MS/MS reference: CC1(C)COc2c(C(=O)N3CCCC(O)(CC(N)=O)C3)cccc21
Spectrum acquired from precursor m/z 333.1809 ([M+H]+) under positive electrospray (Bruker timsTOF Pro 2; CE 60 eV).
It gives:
**Large (above 30% of base peak)** 133.029 [C8H5O2+]	175.076 [C11H11O2+]
**Medium (5-30%)** 77.039 [C6H5+]	91.054 [C7H7+]	105.034 [C7H5O+]	132.058 [C9H8O+]	147.045 [C9H7O2+]
**Small (below 5%)** 96.081 [C6H10N+]	107.049 [C7H7O+]	117.070 [C9H9+]	119.086 [C9H11+]	131.050 [C9H7O+]
